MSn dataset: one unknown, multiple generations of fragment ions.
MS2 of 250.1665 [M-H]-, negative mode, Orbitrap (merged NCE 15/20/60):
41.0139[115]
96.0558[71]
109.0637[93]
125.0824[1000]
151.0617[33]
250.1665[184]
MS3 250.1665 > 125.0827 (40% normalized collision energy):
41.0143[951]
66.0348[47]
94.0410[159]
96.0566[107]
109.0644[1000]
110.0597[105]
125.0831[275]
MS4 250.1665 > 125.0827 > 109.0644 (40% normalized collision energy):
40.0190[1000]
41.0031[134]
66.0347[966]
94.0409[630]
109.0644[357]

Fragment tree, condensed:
C12H20N5O- -(C7H11NO)-> C5H9N4- -(H2N)-> C5H7N3-
- Write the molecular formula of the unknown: C12H21N5O
- Which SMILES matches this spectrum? C1CCCC1(C)NC(=O)NCc1nc(CC)n[nH]1
